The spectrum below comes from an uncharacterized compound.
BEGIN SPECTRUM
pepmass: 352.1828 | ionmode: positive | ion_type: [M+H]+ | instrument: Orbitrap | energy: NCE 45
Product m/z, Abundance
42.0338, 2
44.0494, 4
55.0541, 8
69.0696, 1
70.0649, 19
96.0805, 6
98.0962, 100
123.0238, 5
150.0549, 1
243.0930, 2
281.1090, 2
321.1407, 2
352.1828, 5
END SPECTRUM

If [M+H]+ is correct, the neutral compound is 352.1828 - 1.0073 = 351.1755 Da.
Of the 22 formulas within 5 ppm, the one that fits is C21H22FN3O (+2.4 ppm, RDBE 12).
Annotated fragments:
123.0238 C7H4FO+, loss of C14H19N3
98.0962 C6H12N+, loss of C15H11FN2O
96.0805 C6H10N+, loss of C15H13FN2O
70.0649 C4H8N+, loss of C17H15FN2O
55.0541 C4H7+, loss of C17H16FN3O
44.0494 C2H6N+, loss of C19H17FN2O
Suggested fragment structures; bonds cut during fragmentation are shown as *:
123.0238 *C(=O)c1ccc(F)cc1
98.0962 *C1CCN(C)CC1
96.0805 *C1CCN(C)CC1
Class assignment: Organoheterocyclic compounds > Indoles and derivatives > Indoles
Output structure CN1CCC(c2c[nH]c3ccc(NC(=O)c4ccc(F)cc4)cc23)CC1, formula C21H22FN3O.
